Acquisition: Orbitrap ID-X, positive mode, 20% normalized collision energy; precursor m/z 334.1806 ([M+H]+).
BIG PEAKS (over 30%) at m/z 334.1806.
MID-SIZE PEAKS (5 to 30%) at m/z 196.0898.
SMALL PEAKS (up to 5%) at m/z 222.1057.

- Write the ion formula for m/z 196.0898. C9H14N3S+
- Seeing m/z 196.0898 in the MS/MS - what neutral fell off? C6H10N4
- Formula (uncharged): C15H23N7S
- Double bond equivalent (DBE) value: 8
- Functional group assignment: tertiary amine; thioether; piperazine; pyrimidine
- Which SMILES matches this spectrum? CCc1cc(N2CCN(CCn3nccn3)CC2)nc(SC)n1
- Name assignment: 4-ethyl-2-(methylsulfanyl)-6-{4-[2-(2H-1,2,3-triazol-2-yl)ethyl]piperazin-1-yl}pyrimidine
